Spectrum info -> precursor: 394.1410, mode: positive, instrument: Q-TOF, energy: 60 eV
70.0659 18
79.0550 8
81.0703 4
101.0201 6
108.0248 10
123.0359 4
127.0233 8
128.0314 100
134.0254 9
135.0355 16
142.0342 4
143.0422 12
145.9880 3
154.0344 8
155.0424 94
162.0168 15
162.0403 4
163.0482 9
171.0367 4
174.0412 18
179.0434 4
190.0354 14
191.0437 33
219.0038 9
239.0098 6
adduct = [M+H]+
formula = C16H22F3N3O3S
precursor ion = C16H23F3N3O3S+
rdbe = 6
groups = alcohol, sulfonamide, pyridine, pyrrolidine, trifluoromethyl
smiles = O=S(=O)(c1cnc(NCCC2(O)CCC2)c(C(F)(F)F)c1)N1CCCC1
